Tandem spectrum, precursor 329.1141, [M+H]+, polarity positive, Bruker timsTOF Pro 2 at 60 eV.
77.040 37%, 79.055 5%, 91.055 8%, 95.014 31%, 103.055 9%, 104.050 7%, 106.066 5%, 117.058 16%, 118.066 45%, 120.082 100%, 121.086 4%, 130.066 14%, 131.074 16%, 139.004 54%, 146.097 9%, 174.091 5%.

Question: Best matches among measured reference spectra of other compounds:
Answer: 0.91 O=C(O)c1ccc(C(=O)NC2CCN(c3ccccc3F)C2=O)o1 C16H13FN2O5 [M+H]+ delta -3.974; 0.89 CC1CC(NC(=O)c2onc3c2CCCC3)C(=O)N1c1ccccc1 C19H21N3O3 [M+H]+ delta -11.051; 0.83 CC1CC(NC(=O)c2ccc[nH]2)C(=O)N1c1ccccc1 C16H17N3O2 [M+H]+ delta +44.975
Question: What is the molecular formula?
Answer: C17H16N2O5
Question: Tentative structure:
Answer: CC1CC(NC(=O)c2ccc(C(=O)O)o2)C(=O)N1c1ccccc1
